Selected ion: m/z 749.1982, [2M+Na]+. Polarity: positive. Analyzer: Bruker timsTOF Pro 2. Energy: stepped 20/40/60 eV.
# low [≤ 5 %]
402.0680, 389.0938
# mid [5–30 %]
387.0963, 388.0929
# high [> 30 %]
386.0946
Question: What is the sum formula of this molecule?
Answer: C20H17N3O2S
